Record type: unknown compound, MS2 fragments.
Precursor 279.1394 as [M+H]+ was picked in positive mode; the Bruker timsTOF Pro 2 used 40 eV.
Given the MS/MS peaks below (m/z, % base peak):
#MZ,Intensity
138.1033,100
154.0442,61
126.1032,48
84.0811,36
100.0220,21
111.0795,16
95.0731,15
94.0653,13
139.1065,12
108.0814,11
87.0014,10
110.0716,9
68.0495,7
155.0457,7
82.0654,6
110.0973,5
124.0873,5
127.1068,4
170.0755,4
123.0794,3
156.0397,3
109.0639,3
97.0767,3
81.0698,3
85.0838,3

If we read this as [M+H]+, the neutral should be 279.1394 - 1.0073 = 278.1321 Da.
The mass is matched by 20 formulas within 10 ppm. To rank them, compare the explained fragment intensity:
C9H19FN6OS -1.4 ppm, 93%
C12H18N6S +2.7 ppm, 93%
C11H20ClFN4O +4.2 ppm, 85%
C9H22N6S2 -9.4 ppm, 78%
Tie-break: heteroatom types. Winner C12H18N6S (+2.7 ppm, RDBE 7); runner-up C9H19FN6OS needs more element kinds.
Fragment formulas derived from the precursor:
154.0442 C6H8N3S+, loss of C6H11N3
138.1033 C7H12N3+, loss of C5H7N3S
126.1032 C6H12N3+, loss of C6H7N3S
124.0873 C6H10N3+, loss of C6H9N3S
123.0794 C6H9N3+, loss of C6H10N3S
111.0795 C5H9N3+, loss of C7H10N3S
110.0716 C5H8N3+, loss of C7H11N3S
109.0639 C5H7N3+, loss of C7H12N3S
87.0014 C2H3N2S+, loss of C10H16N4
Portions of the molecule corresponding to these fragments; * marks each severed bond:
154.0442 *CNc1nc(C2CC2)ns1
138.1033 *Cc1nnc(C(C)C)n1C
126.1032 *c1nnc(C(C)C)n1C
124.0873 *c1nnc(C(C)C)n1C
Solution: 3-cyclopropyl-N-{[4-methyl-5-(propan-2-yl)-4H-1,2,4-triazol-3-yl]methyl}-1,2,4-thiadiazol-5-amine (C12H18N6S), SMILES c1(NCc2nnc(C(C)C)n2C)nc(C2CC2)ns1.
